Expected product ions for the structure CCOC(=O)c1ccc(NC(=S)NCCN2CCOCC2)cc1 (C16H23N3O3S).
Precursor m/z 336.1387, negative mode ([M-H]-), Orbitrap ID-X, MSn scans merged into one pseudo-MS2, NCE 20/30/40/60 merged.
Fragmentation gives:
<peaks>
  <p mz="91.0428" intensity="100" label="C6H5N-"/>
  <p mz="164.0716" intensity="71" label="C9H10NO2-"/>
  <p mz="135.0326" intensity="68" label="C7H5NO2-"/>
  <p mz="136.0404" intensity="18" label="C7H6NO2-"/>
  <p mz="92.0506" intensity="16" label="C6H6N-"/>
  <p mz="336.1400" intensity="6" label="C16H22N3O3S-"/>
  <p mz="43.0188" intensity="2" label="C2H3O-"/>
</peaks>
